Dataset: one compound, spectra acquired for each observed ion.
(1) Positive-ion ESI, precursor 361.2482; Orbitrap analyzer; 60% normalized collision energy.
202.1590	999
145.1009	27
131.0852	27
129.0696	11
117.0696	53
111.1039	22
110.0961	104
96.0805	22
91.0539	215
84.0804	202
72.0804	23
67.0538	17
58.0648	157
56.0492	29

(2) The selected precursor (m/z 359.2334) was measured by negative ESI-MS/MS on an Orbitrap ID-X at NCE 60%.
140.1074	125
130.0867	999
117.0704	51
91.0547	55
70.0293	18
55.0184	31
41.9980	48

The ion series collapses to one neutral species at 360.2409 from 361.2482 as [M+H]+; 360.2407 from 359.2334 as [M-H]-.
- Based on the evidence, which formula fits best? C21H32N2O3
- Assign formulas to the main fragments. from the [M+H]+ precursor, 202.1590 C14H20N+, 110.0961 C7H12N+, 91.0539 C7H7+, 84.0804 C5H10N+, 58.0648 C3H8N+
- Which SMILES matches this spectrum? CCC(C)C(NC(=O)C(C)N1CCC(Cc2ccccc2)CC1)C(=O)O
